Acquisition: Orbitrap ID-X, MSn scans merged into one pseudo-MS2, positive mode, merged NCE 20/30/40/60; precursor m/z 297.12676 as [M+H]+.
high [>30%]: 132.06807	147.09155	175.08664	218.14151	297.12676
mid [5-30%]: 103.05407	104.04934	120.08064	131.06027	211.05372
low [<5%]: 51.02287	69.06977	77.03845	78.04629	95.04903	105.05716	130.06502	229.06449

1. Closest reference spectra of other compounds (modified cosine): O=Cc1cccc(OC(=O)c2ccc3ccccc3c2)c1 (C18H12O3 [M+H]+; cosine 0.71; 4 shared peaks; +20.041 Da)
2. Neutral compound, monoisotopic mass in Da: 296.1195
3. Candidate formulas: C14H20N2O3S (+0.1 ppm), C12H22FO5P (+2.0 ppm), C14H18ClFN4 (-3.1 ppm), C8H21N6O2PS (+3.6 ppm); 15 CHNOPSFCl formulas within 5 ppm
4. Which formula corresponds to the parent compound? C14H20N2O3S
5. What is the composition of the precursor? C14H21N2O3S+
6. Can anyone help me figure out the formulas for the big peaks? 218.14151 C13H18N2O+; 211.05372 C9H11N2O2S+; 175.08664 C10H11N2O+; 147.09155 C9H11N2+; 132.06807 C8H8N2+
7. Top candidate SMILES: Cc1cccc(C2=NC(C(C)C)CO2)c1NS(C)(=O)=O
